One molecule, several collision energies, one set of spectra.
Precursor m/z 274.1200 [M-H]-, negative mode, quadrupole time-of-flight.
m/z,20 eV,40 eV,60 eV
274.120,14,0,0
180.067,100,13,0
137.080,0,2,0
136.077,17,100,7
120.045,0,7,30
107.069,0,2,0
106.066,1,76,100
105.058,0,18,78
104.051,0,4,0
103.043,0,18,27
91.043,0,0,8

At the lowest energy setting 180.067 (C9H10NO3-) is the base peak; at the highest, 106.066 (C7H8N-) is.
FRAGMENTS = 180.067 C9H10NO3-; 136.077 C8H10NO-; 120.045 C7H6NO-; 106.066 C7H8N-; 105.058 C7H7N-; 103.043 C7H5N-
FORMULA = C14H17N3O3
SMILES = COCc1cc(NCc2c[nH]nc2C)cc(C(=O)O)c1
